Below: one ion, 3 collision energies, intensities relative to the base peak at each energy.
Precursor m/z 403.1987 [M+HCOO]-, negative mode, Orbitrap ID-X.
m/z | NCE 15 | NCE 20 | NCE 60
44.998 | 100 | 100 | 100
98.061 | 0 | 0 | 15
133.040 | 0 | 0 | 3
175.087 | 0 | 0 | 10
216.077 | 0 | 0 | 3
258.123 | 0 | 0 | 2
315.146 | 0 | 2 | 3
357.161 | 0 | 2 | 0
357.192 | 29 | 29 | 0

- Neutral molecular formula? C19H26N4O3
- Predicted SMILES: CC(CNC(=O)c1ccc2c(c1)NC(=O)CCN2C)N1CCCCC1=O
